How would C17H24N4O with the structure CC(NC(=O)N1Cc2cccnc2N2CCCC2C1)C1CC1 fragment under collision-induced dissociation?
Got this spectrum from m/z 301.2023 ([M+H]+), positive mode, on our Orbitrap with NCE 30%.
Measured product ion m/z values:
69.070:6[C5H9+] 121.076:2[C7H9N2+] 159.092:4[C10H11N2+] 161.107:3[C10H13N2+] 173.107:23[C11H13N2+] 190.134:100[C11H16N3+] 216.113:13[C12H14N3O+] 233.140:2[C12H17N4O+] 301.202:16[C17H25N4O+]
